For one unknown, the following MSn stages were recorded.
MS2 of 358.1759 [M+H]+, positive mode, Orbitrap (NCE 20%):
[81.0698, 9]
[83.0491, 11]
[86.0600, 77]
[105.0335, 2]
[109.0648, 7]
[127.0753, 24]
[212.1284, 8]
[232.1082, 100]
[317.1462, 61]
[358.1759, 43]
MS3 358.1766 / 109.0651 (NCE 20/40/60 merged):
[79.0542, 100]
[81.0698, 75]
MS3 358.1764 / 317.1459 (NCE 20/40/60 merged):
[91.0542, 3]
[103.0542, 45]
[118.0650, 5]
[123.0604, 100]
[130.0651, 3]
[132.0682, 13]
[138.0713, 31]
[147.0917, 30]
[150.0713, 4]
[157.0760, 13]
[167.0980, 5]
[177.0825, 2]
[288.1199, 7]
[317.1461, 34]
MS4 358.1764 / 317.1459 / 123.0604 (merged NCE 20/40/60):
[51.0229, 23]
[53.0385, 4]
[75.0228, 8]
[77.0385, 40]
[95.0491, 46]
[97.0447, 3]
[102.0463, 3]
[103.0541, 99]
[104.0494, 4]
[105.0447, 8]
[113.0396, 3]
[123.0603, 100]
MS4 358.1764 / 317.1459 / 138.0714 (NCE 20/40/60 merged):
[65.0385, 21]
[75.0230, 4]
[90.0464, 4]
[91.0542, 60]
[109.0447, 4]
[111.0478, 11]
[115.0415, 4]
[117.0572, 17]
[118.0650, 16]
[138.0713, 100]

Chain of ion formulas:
C19H24N3O4+, minus C12H15N3O3 gives C7H9O+
Top-ranked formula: C19H23N3O4. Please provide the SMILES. O=C(CCC1CCOC1)N1CCOCC1c1noc(-c2ccccc2)n1.
